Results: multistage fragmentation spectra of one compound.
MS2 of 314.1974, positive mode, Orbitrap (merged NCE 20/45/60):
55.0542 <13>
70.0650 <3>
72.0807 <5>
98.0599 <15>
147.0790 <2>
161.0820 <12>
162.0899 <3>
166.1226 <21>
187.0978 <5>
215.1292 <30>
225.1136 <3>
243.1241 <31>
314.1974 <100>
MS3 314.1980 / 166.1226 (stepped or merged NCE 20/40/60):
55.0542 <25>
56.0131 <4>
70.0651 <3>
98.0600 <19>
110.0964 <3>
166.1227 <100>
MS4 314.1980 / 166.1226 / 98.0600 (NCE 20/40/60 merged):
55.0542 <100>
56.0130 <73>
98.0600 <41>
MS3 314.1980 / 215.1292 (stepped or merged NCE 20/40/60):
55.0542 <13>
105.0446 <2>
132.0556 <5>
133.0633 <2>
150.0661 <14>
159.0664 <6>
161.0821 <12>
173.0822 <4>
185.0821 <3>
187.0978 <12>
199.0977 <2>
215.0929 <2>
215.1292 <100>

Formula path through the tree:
C17H24N5O+, minus C7H8N4 gives C10H16NO+, minus C5H8 gives C5H8NO+
C17H24N5O+, minus C5H9NO gives C12H15N4+
Adduct	[M+H]+
Formula	C17H23N5O
Smiles	Cn1ncc2c(N3CCC(C(=O)N4CCCC4)CC3)ccnc21
